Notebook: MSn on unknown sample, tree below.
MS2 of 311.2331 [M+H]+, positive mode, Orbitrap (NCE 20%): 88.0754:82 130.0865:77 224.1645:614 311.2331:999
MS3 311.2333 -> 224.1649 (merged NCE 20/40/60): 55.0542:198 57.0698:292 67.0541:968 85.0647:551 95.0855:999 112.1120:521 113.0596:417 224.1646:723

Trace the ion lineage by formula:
C17H31N2O3+ -(C4H9NO)-> C13H22NO2+
FORMULA: C17H30N2O3
SMILES: O=C(NCC1(N2CCOCC2)CCCCC1)C1CCCOC1
